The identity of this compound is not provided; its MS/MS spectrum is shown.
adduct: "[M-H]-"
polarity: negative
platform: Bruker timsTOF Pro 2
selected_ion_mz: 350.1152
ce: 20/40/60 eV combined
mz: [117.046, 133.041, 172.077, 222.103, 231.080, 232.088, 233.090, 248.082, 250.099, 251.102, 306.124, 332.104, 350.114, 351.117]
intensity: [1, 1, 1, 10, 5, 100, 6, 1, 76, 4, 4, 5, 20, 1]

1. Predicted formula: C19H17N3O4
2. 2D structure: C(CC(=O)O)C(=O)Nc1c(C)cccc1-c1nc2ccccc2nc1O
